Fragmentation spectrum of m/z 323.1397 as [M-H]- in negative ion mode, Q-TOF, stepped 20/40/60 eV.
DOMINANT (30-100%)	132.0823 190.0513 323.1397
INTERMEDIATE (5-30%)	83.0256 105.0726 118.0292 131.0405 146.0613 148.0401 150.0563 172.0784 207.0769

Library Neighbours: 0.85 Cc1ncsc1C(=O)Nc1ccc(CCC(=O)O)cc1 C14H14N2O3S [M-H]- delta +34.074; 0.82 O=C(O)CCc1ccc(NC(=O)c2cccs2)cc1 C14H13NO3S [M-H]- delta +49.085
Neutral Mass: 324.1474
Formula: C19H20N2O3
Groups: amide; methoxy; benzene ring
Name: N-({bicyclo[4.2.0]octa-1,3,5-trien-7-yl}methyl)-2-[(3-methoxyphenyl)formamido]acetamide
Smiles: COc1cccc(C(=O)NCC(=O)NCC2Cc3ccccc32)c1
